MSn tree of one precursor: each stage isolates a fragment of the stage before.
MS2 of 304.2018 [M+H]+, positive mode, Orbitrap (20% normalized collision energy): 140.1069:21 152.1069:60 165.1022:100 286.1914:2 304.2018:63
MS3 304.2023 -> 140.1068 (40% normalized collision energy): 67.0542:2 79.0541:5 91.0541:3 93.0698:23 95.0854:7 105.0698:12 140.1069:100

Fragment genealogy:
C17H26N3O2+ -(C9H12N2O)-> C8H14NO+
- Anyone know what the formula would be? C17H25N3O2
- Translate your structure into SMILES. Cn1nccc1C1OCCC1CN1CC2CC3CC2C1C3O
